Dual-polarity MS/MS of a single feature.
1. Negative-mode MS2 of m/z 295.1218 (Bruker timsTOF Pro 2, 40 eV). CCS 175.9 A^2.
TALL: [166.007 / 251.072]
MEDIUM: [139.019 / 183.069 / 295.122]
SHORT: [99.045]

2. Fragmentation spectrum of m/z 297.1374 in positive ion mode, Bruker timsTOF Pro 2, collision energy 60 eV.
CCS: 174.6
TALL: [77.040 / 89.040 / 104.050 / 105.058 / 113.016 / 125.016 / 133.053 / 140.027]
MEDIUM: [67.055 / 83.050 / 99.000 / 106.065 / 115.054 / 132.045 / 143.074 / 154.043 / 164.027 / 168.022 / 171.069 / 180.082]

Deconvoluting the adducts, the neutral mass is 296.1291 from 295.1218 as [M-H]-, 296.1301 from 297.1374 as [M+H]+.
Q: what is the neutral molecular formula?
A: C15H21ClN2O2
Q: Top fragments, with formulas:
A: from the [M+H]+ precursor, 140.027 C7H7ClN+, 125.016 C7H6Cl+, 113.016 C6H6Cl+, 104.050 C7H6N+, 77.040 C6H5+
Q: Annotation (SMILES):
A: CN(C)Cc1cc(NC(=O)C2CCCOC2)ccc1Cl
Q: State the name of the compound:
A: N-{4-chloro-3-[(dimethylamino)methyl]phenyl}oxane-3-carboxamide
